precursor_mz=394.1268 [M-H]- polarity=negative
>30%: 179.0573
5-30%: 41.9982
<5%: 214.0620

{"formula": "C18H17N7O4", "fragments": "179.0573 C7H7N4O2-; 41.9982 CNO-", "smiles": "Cn1ccnc1C1(CNC(=O)c2ccc(-n3cc[nH]c3=O)cc2)NC(=O)NC1=O", "instrument": "Orbitrap ID-X", "collision_energy": "30% (normalized)"}
